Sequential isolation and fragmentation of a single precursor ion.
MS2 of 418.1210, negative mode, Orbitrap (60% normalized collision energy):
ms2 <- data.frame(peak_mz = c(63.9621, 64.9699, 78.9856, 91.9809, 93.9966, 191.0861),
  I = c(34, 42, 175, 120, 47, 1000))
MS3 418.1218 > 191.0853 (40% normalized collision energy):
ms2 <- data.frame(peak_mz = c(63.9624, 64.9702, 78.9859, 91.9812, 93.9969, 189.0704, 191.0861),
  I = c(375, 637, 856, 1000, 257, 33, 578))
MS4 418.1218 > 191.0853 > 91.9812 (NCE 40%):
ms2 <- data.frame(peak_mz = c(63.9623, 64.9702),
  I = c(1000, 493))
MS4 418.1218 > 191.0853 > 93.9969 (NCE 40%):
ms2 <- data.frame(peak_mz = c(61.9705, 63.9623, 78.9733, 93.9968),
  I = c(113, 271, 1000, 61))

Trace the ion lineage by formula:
C17H25ClN3O5S- -(C10H10ClNO3)-> C7H15N2O2S- -(C6H13N)-> CH2NO2S-
C17H25ClN3O5S- -(C10H10ClNO3)-> C7H15N2O2S- -(C6H11N)-> CH4NO2S-
- How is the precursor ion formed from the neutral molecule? [M+HCOO]-
- Determine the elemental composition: C16H24ClN3O3S
- Which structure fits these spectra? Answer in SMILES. S(C)(=O)(=O)NCC1CCCCN1C(=O)NCCc1ccc(Cl)cc1
